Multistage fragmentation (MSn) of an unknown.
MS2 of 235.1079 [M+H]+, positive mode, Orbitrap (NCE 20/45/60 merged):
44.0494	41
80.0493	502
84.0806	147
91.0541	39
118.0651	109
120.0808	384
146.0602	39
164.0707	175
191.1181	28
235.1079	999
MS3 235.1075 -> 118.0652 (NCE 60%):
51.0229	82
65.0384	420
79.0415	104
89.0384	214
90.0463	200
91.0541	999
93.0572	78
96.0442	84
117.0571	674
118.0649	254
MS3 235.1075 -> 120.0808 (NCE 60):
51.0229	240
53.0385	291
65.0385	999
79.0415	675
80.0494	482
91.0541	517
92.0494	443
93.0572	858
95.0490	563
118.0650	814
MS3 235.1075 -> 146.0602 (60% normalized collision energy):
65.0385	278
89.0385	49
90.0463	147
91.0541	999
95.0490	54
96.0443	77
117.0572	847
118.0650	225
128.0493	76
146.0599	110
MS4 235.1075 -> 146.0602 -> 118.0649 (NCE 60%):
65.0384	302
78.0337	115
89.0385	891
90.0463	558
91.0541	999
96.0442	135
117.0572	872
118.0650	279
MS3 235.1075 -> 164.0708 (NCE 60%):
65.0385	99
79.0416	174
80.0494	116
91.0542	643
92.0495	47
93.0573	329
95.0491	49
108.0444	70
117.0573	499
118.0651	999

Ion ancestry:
C12H15N2O3+ -(C4H7NO3)-> C8H8N+
C12H15N2O3+ -(C4H5NO3)-> C8H10N+
C12H15N2O3+ -(C3H7NO2)-> C9H8NO+ -(CO)-> C8H8N+
C12H15N2O3+ -(C3H5NO)-> C9H10NO2+
formula	C12H14N2O3
smiles	CCN1C(=O)CC(C(=O)O)C1c1cccnc1
